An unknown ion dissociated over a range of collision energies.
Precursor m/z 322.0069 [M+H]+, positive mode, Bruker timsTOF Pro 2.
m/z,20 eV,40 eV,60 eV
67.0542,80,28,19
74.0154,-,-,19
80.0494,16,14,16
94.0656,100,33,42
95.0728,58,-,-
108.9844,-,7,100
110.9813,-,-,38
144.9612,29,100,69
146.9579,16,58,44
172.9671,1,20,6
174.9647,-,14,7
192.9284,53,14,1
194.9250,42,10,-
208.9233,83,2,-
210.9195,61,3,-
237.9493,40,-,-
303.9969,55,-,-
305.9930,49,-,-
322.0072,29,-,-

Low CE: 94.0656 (C6H8N+) most intense. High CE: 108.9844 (C6H2Cl+) most intense.
formula	C12H13Cl2NO3S
smiles	C1N(S(=O)(=O)c2cc(Cl)cc(Cl)c2)CC1(O)C1CC1
